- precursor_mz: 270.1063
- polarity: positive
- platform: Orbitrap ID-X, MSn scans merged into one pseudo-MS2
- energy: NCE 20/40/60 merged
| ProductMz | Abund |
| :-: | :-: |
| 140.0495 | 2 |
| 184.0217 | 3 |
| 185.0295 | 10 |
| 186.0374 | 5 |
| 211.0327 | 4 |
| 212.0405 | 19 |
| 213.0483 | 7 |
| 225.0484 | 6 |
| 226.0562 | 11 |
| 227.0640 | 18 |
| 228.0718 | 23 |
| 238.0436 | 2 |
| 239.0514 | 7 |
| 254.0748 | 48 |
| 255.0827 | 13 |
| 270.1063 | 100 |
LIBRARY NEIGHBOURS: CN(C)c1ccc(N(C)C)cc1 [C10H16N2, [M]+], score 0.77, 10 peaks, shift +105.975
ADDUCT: [M]+
FORMULA: C15H16N3S+
SMILES: CNc1ccc2nc3ccc(=[N+](C)C)cc-3sc2c1
